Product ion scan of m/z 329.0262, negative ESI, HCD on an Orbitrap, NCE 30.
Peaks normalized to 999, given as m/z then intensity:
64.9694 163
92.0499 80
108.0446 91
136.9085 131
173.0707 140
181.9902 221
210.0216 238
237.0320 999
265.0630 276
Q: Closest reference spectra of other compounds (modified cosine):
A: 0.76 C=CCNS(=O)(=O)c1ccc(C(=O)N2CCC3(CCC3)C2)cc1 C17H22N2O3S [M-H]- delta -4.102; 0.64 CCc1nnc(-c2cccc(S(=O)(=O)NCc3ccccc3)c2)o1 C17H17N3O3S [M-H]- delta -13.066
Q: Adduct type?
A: [M-H]-
Q: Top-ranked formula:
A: C12H14N2O5S2
Q: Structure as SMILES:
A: O=C1CCS(=O)(=O)N1c1ccc(S(=O)(=O)NC2CC2)cc1
